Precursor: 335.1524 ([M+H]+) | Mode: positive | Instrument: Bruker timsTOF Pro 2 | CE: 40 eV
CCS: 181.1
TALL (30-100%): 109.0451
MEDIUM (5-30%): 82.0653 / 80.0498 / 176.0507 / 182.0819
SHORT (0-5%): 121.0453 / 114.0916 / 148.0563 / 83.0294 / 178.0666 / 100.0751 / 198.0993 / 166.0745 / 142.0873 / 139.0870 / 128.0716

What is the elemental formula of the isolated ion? C16H20FN4O3+
Structurally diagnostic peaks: 109.0451 = fluorobenzyl
So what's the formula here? C16H19FN4O3
Q: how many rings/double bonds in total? 9
Which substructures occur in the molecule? amide; alcohol; methoxy; benzene ring; pyrrolidine; aryl fluoride
Predicted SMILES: c1cc(F)cc(Cn2cc(C(=O)N3CC(OC)CC3CO)nn2)c1
